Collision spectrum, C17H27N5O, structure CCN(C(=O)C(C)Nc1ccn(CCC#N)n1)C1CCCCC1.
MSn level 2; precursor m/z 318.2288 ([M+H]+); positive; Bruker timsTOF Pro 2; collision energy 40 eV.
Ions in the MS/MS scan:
80.0499[5]; 83.0862[3]; 110.0716[100]; 122.0717[10]; 128.1438[9]
163.0981[86]
